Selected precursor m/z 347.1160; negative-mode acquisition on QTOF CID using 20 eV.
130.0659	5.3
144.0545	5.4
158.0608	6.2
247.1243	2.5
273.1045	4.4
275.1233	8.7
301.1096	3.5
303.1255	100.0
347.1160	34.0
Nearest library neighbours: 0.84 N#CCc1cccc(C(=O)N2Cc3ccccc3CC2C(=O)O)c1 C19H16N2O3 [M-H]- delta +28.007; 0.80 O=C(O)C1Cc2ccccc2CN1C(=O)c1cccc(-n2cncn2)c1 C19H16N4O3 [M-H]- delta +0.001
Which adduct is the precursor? [M-H]-
Which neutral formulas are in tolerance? C19H16N4O3 (+3.0 ppm), C12H24F3N2O2PS (-4.4 ppm), C11H26ClN2O6P (+4.5 ppm), C19H16F4N2 (-4.8 ppm); 88 CHNOPSFCl formulas within 10 ppm
Which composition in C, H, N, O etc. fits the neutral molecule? C19H16N4O3
What's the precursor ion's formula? C19H15N4O3-
Q: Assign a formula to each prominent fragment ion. 303.1255 C18H15N4O-, 301.1096 C18H13N4O-, 158.0608 C10H8NO-, 130.0659 C9H8N-
Loss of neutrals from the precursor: CO2 (carbon dioxide) to 303.1255, CH2O2 (formic acid (or H2O + CO)) to 301.1096
Groups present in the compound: carboxylic acid; amide; benzene ring
Proposed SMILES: O=C(O)C1Cc2ccccc2CN1C(=O)c1ccc(-n2ccnn2)cc1
